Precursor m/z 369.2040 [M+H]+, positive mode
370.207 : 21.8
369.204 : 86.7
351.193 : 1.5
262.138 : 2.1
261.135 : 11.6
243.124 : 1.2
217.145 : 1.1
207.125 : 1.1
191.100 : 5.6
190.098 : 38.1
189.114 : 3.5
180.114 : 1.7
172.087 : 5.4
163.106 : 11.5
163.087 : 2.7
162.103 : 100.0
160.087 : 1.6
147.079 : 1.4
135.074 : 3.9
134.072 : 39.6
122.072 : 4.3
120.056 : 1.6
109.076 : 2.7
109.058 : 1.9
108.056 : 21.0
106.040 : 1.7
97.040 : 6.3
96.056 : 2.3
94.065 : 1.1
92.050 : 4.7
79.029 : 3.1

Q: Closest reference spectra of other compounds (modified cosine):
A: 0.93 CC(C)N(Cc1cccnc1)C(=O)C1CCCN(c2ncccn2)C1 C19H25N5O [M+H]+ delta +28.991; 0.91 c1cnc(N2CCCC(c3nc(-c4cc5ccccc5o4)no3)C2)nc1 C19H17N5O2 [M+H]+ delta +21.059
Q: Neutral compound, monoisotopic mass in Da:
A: 368.1961
Q: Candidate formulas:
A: C16H33FN2O2S2 (-0.1 ppm), C19H24N6O2 (+1.8 ppm), C15H30ClFN4O3 (-6.3 ppm), C19H26F6 (+7.7 ppm), C14H22F2N10 (-8.1 ppm); 53 CHNOPSFCl formulas within 10 ppm
Q: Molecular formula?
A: C19H24N6O2
Q: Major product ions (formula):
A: 261.135 C13H17N4O2+; 190.098 C10H12N3O+; 162.103 C9H12N3+; 134.072 C7H8N3+; 108.056 C5H6N3+
Q: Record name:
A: N-[(pyridin-3-yl)methyl]-3-{[1-(pyrimidin-2-yl)piperidin-3-yl]formamido}propanamide
Q: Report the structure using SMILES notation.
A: O=C(CCNC(=O)C1CCCN(c2ncccn2)C1)NCc1cccnc1
Q: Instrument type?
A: Bruker timsTOF Pro 2
Q: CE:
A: stepped 20/40/60 eV
Q: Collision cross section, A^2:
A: 180.8
